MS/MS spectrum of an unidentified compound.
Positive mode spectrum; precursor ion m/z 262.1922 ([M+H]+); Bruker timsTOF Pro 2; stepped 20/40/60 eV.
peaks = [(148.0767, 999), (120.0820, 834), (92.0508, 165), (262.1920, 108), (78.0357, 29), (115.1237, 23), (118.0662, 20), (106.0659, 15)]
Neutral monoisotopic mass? 261.1841. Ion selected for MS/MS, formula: C15H24N3O+. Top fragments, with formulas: 148.0767 C9H10NO+, 120.0820 C8H10N+, 92.0508 C6H6N+. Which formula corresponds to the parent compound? C15H23N3O. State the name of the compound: 1-(3,5-dimethylpiperazin-1-yl)-4-(pyridin-2-yl)butan-1-one. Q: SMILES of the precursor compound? CC1CN(C(=O)CCCc2ccccn2)CC(C)N1.
